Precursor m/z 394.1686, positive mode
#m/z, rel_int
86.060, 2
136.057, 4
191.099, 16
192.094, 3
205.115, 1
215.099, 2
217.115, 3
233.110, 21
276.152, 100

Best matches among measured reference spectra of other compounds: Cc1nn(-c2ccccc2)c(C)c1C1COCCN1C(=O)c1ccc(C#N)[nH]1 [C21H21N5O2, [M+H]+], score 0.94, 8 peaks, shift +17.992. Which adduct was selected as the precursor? [M+H]+. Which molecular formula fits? C21H20FN5O2. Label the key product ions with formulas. 276.152 C15H19FN3O+, 233.110 C13H14FN2O+, 191.099 C11H12FN2+. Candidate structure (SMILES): Cc1nn(-c2ccccc2F)c(C)c1C1COCCN1C(=O)c1ccc(C#N)[nH]1. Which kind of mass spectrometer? Bruker timsTOF Pro 2. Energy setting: 40 eV. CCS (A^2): 197.9.
